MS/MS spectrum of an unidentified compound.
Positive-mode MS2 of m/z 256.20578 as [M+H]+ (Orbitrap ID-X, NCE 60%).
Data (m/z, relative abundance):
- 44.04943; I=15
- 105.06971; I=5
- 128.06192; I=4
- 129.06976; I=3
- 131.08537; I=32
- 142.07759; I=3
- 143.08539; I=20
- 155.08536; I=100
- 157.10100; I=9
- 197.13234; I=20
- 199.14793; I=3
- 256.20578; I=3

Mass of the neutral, [M+H]+ basis: 256.20578 - 1.0073 = 255.1985 Da
For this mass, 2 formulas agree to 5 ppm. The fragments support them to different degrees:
C18H25N -0.8 ppm, 100%
C8H23F2N7 +0.8 ppm, 78%
Formula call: C18H25N | -0.8 ppm | RDBE 7
Proposed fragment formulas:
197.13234 C15H17+, loss of C3H9N
155.08536 C12H11+, loss of C6H15N
143.08539 C11H11+, loss of C7H15N
131.08537 C10H11+, loss of C8H15N
44.04943 C2H6N+, loss of C16H20
Fragment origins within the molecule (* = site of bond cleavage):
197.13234 *C1Cc2ccc(C)cc2C2(*)CCCCC12
The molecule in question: N,3-Dimethylmorphinan (C18H25N), SMILES Cc1ccc2c(c1)C13CCCCC1C(C2)N(C)CC3.
What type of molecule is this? Alkaloids and derivatives / Morphinans
